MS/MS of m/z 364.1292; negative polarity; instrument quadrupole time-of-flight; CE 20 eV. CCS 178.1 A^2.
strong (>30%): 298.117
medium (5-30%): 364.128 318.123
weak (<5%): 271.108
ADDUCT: [M+HCOO]-
FORMULA: C14H17F4N3O
FRAGMENTS: 318.123 C14H16F4N3O-, 298.117 C14H15F3N3O-
RDBE: 6
SMILES: O=C(NCCF)NC1CCN(c2ccccc2C(F)(F)F)C1
